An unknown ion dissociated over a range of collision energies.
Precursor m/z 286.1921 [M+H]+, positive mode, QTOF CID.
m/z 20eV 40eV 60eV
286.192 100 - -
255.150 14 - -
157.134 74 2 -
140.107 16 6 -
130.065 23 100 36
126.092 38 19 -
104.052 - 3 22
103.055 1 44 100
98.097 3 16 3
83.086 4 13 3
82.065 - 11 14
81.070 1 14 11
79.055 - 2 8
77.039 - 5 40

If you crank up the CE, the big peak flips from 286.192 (C17H24N3O+) to 103.055 (C8H7+).
Major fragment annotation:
255.150 C16H19N2O+, 157.134 C8H17N2O+, 140.107 C8H14NO+, 130.065 C9H8N+, 126.092 C7H12NO+, 103.055 C8H7+, 98.097 C6H12N+, 83.086 C6H11+
Which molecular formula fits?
C17H23N3O
Structure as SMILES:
CNC(=O)C1CCCCC1NC(C)c1cccc(C#N)c1
Exam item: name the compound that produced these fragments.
2-{[1-(3-cyanophenyl)ethyl]amino}-N-methylcyclohexane-1-carboxamide
